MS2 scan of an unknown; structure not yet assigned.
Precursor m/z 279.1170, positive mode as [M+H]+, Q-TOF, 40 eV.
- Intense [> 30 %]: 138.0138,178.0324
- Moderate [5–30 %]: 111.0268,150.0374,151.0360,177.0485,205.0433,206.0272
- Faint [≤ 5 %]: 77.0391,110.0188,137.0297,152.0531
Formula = C14H18N2O2S
Smiles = s1c(CC(=O)NC(C)CC)nc(-c2ccco2)c1C
